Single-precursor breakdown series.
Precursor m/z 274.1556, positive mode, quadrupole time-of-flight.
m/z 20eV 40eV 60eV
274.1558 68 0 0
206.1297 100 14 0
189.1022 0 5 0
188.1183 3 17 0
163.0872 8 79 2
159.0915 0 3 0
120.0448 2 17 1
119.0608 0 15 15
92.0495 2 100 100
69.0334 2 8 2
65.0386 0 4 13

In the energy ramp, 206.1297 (C11H16N3O+) starts as the base peak and 92.0495 (C6H6N+) ends as it.
Adduct: [M+H]+. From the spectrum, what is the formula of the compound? C15H19N3O2. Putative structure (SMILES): Cc1cccc(C(=O)N2CCN(C(=O)C3CC3)CC2)n1. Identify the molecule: 1-cyclopropanecarbonyl-4-(6-methylpyridine-2-carbonyl)piperazine.
